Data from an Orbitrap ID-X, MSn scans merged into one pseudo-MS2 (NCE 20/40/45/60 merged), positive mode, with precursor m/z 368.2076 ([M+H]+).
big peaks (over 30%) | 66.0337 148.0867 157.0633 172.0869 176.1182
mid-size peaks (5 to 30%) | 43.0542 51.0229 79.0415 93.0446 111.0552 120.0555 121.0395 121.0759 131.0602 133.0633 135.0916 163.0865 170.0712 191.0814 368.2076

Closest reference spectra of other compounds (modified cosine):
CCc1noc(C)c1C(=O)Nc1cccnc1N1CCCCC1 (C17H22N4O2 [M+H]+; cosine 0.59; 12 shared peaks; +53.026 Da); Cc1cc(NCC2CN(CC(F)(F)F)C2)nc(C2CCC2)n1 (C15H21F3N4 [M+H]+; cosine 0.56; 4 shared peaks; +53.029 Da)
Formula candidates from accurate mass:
C16H30FNO7 (-0.8 ppm), C20H25N5O2 (-1.4 ppm), C15H25F4N5O (+2.2 ppm), C17H31F2NO3S (+2.9 ppm); 18 CHNOPSFCl formulas within 5 ppm
Deduce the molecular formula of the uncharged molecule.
C20H25N5O2
Which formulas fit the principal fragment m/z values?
176.1182 C10H14N3+; 172.0869 C10H10N3+; 157.0633 C9H7N3+; 148.0867 C8H10N3+; 66.0337 C4H4N+
Key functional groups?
amide; pyridine; piperidine
Best-matching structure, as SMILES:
CC(C)C(=O)Nc1cc(C(=O)Nc2cccnc2N2CCCCC2)ccn1
